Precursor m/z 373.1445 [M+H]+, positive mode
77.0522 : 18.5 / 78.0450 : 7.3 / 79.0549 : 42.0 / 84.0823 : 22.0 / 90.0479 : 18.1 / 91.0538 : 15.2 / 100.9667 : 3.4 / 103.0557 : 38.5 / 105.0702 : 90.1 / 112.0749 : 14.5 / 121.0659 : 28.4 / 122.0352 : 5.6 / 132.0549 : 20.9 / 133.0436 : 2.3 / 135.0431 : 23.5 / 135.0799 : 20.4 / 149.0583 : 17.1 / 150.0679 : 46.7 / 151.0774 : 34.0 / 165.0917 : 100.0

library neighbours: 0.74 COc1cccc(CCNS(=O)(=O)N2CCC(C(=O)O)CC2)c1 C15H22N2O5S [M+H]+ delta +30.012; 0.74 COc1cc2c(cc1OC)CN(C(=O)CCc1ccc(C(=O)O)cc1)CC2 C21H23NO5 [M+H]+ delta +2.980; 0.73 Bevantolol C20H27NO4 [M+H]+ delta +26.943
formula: C16H24N2O6S
fragments: 165.0917 C10H13O2+; 150.0679 C9H10O2+; 105.0702 C8H9+; 103.0557 C8H7+; 79.0549 C6H7+
smiles: COc1ccc(CCNS(=O)(=O)N2CCC(C(=O)O)CC2)c(OC)c1
instrument: Bruker timsTOF Pro 2
collision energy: 60 eV
ccs: 260.5
